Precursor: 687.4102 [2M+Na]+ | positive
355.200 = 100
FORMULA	C19H28N2O3
FRAGMENTS	355.200 C19H28N2NaO3+
INSTRUMENT	Bruker timsTOF Pro 2
COLLISION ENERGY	40 eV
CCS	266.8
